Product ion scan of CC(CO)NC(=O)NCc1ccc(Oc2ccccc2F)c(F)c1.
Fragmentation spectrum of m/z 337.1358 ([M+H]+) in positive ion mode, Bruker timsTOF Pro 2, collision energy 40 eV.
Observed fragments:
76.076 35 C3H10NO+
151.054 2
170.054 7
171.061 11
191.067 26 C12H9F2+
199.057 3
219.062 100 C13H9F2O+
